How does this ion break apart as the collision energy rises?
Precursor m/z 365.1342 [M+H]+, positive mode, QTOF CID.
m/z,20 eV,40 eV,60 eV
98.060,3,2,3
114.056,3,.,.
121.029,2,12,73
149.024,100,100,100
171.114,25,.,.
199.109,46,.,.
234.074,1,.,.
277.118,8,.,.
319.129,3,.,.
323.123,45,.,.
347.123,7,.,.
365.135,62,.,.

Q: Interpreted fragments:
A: 323.123 C15H19N2O6+; 199.109 C9H15N2O3+; 171.114 C8H15N2O2+; 149.024 C8H5O3+; 121.029 C7H5O2+
Q: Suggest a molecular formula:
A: C17H20N2O7
Q: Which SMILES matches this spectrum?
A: CC(=O)N(CC(=O)O)CC1CN(C(=O)c2ccc3c(c2)OCO3)CCO1
Q: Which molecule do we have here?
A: 2-(N-{[4-(1,3-dioxaindane-5-carbonyl)morpholin-2-yl]methyl}acetamido)acetic acid
